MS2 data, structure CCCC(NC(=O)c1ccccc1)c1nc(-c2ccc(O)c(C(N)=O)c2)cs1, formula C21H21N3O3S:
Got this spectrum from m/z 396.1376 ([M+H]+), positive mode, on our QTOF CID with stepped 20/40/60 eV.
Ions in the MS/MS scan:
77.0397:8[C6H5+] 97.0114:4 105.0342:18[C7H5O+] 121.0114:5[C7H5S+] 175.9935:10 202.0695:9[C12H12NS+] 216.0124:14[C11H6NO2S+] 230.0645:14[C13H12NOS+] 258.0596:100[C14H12NO2S+] 275.0859:60[C14H15N2O2S+] 379.1122:11[C21H19N2O3S+] 396.1388:29[C21H22N3O3S+]
